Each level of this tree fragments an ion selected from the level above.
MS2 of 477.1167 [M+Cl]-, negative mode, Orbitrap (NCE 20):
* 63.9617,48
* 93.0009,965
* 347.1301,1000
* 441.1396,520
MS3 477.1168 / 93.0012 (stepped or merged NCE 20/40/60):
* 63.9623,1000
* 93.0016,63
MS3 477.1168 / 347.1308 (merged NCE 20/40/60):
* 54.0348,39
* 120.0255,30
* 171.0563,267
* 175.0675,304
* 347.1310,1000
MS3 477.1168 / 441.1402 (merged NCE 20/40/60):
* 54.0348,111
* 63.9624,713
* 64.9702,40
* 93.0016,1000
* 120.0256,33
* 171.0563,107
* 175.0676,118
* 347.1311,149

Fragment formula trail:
C22H23ClFN4O3S-, minus C20H18ClFN4O gives C2H5O2S-
C22H23ClFN4O3S-, minus C2H7ClO2S gives C20H16FN4O-
C22H23ClFN4O3S-, minus ClH gives C22H22FN4O3S-
Formula: C22H23FN4O3S
Smiles: CCS(=O)(=O)N1CCCc2cc(NC(=O)c3cc(-c4ccc(F)cc4)nn3C)ccc21
